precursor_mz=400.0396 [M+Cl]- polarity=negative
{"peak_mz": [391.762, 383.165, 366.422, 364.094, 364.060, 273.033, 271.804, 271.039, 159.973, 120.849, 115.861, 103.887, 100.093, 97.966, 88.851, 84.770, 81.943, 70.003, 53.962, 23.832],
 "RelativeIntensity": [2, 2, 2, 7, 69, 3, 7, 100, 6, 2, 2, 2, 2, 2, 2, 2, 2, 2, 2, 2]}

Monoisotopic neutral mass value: 365.0698. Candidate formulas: C17H17Cl2N3O2 (+1.1 ppm), C13H10ClF2N9 (-3.8 ppm), C13H12F5N5S (-8.7 ppm); 130 CHNOPSFCl formulas within 10 ppm. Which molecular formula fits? C17H17Cl2N3O2. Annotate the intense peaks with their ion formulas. 364.060 C17H16Cl2N3O2-, 271.039 C12H13Cl2N2O-, 159.973 C6H4Cl2N-. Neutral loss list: ClH (hydrogen chloride) to 364.060. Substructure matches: amide; benzene ring; piperidine; aryl chloride. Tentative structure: O=C(Nc1ccc(Cl)cc1Cl)C1CCCCN1C(=O)c1cc[nH]c1. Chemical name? N-(2,4-dichlorophenyl)-1-(1H-pyrrole-3-carbonyl)piperidine-2-carboxamide. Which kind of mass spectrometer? Bruker timsTOF Pro 2. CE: 20/40/60 eV combined. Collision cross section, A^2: 257.7.
